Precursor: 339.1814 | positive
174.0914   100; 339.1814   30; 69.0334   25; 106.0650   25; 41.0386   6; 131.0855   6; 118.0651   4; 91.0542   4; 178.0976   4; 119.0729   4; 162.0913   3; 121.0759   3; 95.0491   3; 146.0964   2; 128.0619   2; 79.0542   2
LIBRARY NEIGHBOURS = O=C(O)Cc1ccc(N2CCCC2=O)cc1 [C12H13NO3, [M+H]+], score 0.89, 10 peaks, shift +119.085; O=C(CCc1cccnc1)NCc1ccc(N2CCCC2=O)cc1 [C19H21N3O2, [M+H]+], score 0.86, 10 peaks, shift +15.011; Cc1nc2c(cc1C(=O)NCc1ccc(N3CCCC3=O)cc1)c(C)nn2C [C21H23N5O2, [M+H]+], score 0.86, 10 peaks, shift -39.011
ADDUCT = [M+H]+
FORMULA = C19H22N4O2
PRECURSOR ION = C19H23N4O2+
FRAGMENTS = 174.0914 C11H12NO+; 131.0855 C10H11+; 106.0650 C7H8N+; 69.0334 C4H5O+; 41.0386 C3H5+
NAME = N-{[4-(2-oxopyrrolidin-1-yl)phenyl]methyl}-5H,6H,7H,8H-imidazo[1,5-a]pyridine-7-carboxamide
SMILES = c1ncn2c1CC(C(=O)NCc1ccc(N3CCCC3=O)cc1)CC2
INSTRUMENT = Orbitrap ID-X, MSn scans merged into one pseudo-MS2
COLLISION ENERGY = stepped or merged NCE 20/40/45/60
